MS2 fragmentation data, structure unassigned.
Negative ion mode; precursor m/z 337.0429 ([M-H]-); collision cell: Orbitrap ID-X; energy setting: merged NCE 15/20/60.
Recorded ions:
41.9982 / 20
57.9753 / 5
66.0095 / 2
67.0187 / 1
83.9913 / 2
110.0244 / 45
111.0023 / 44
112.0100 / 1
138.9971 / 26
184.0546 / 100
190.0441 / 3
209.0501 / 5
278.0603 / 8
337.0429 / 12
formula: C13H14N4O3S2
groups: amide; aniline nitrogen; furan; thiazole
smiles: Cc1nc(NC(=S)NC(=O)c2ccco2)sc1C(=O)N(C)C
